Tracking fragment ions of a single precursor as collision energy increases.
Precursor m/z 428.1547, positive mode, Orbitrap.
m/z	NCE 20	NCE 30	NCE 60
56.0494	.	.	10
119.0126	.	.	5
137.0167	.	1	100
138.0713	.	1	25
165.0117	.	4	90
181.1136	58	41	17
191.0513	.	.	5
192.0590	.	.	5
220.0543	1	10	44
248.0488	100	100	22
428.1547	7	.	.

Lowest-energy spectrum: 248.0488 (C11H10N3O2S+) on top. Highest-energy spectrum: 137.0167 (C6H5N2S+) on top.
adduct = [M+H]+
fragments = 248.0488 C11H10N3O2S+; 220.0543 C10H10N3OS+; 181.1136 C10H14FN2+; 165.0117 C7H5N2OS+; 138.0713 C8H9FN+; 137.0167 C6H5N2S+
formula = C21H22FN5O2S
smiles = n1c(CC)nn2c(O)c(C(c3ccco3)N3CCN(c4ccccc4F)CC3)sc12
